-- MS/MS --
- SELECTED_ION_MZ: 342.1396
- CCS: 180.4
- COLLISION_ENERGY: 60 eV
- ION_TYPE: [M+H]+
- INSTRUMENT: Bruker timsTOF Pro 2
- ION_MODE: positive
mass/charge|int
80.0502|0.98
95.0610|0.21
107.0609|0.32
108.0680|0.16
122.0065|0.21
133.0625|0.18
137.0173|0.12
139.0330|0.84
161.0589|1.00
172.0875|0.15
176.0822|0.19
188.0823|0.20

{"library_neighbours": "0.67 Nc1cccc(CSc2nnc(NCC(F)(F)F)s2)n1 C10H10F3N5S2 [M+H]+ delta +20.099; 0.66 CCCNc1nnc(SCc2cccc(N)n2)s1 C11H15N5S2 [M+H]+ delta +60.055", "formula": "C17H19N5OS", "smiles": "CCn1c(SCc2cccc(N)n2)nnc1-c1ccccc1OC"}
